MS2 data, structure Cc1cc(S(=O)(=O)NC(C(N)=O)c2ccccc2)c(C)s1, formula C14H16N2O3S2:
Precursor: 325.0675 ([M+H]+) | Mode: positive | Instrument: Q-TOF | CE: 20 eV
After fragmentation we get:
106.0661,35; 111.0269,3; 134.0608,59; 174.9890,57; 263.0197,8; 280.0467,100
CCS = 170.9
